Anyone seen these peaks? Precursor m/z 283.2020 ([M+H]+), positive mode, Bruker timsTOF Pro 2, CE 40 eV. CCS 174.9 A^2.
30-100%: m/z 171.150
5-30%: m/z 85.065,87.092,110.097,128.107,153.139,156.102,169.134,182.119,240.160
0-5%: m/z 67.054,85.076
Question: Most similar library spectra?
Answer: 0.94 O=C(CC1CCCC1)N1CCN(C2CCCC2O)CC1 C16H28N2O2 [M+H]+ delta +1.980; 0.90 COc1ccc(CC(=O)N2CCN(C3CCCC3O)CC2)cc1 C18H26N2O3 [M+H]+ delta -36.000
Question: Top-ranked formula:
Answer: C15H26N2O3
Question: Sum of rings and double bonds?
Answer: 4
Question: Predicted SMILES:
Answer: C1(N2CCN(C(=O)C3CCOCC3)CC2)CCCC1O
Question: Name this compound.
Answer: 2-[4-(oxane-4-carbonyl)piperazin-1-yl]cyclopentan-1-ol
